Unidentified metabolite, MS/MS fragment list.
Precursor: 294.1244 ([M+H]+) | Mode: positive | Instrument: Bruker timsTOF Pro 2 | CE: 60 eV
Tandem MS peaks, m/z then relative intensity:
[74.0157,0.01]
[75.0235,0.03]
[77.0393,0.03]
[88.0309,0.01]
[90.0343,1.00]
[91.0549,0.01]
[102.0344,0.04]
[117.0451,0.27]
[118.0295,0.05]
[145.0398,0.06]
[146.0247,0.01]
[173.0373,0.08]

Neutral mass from [M+H]+: 294.1244 - 1.0073 = 293.1171 Da.
formula_candidates=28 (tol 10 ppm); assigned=C17H15N3O2; error=+2.4 ppm; rdbe=12
The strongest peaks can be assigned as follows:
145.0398 C8H5N2O+, loss of C9H11NO
118.0295 C7H4NO+, loss of C10H12N2O
117.0451 C7H5N2+, loss of C10H11NO2
102.0344 C7H4N+, loss of C10H12N2O2
90.0343 C6H4N+, loss of C11H12N2O2
75.0235 C6H3+, loss of C11H13N3O2
It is N-(4-ethylphenyl)-3-(1,2,4-oxadiazol-3-yl)benzamide, C17H15N3O2; SMILES string CCc1ccc(NC(=O)c2cccc(-c3ncon3)c2)cc1.
